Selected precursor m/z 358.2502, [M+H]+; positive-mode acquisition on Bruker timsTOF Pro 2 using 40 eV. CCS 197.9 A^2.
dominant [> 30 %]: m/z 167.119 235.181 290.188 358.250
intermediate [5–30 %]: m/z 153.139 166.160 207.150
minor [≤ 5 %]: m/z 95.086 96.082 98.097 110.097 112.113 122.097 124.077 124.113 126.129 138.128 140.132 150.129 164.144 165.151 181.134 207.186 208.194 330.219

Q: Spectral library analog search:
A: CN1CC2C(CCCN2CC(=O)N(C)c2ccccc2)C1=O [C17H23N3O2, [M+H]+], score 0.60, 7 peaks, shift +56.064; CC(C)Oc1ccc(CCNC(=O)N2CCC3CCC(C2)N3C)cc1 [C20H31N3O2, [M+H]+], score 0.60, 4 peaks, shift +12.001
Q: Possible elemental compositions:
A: C18H32FN3O3 (+0.4 ppm), C21H31N3O2 (+3.6 ppm), C18H35ClF3N (+5.3 ppm), C14H28FN9O (+7.9 ppm), C13H30F3N7O (-9.7 ppm); 21 CHNOPSFCl formulas within 10 ppm
Q: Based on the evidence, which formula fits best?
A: C21H31N3O2
Q: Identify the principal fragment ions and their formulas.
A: 330.219 C19H28N3O2+, 290.188 C16H24N3O2+, 235.181 C14H23N2O+, 207.150 C12H19N2O+, 167.119 C9H15N2O+, 166.160 C11H20N+, 164.144 C11H18N+, 153.139 C9H17N2+
Q: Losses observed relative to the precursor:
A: C2H4 (ethylene) to 330.219
Q: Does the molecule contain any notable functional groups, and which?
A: amide; tertiary amine; piperidine; pyrrolidine
Q: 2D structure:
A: O=C(c1noc2c1CCCC2)N1CCC2(CCN(CC3CCC3)CC2)C1
